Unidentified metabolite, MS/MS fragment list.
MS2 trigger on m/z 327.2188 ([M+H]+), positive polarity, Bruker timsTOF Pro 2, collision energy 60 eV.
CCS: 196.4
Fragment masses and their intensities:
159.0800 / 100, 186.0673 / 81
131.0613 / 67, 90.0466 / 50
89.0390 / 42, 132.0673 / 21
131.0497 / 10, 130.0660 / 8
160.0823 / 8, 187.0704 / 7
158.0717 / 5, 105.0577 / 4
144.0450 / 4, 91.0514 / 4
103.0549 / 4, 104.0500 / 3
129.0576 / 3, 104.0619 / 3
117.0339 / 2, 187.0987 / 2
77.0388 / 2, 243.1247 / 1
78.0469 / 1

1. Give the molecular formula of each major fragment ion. 186.0673 C10H8N3O+; 159.0800 C11H11O+; 158.0717 C9H8N3+; 131.0497 C9H7O+; 130.0660 C9H8N+; 105.0577 C7H7N+; 90.0466 C7H6+; 89.0390 C7H5+
2. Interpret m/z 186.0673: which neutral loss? C9H19N
3. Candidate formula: C19H26N4O
4. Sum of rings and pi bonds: 9
5. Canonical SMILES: CC(C)C1CCCN(C(=O)Cc2ccc(-n3cnnc3)cc2)CC1
